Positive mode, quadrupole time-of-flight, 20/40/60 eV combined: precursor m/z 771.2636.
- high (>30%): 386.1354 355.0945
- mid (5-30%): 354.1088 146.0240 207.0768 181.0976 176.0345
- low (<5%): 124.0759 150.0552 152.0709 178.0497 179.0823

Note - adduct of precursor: [2M+H]+. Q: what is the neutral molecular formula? C19H19N3O6. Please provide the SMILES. CNC(=O)c1ccc(OC)c(NC(=O)C(=O)Nc2ccc(C(=O)OC)cc2)c1.
